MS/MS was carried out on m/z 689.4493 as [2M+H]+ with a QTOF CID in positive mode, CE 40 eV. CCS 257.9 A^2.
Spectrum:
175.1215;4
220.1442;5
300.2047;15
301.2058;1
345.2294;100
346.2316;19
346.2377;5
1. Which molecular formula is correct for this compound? C19H28N4O2
2. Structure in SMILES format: NC(=O)C1CCCN1Cc1cccc(NC(=O)C2CCCC(N)C2)c1
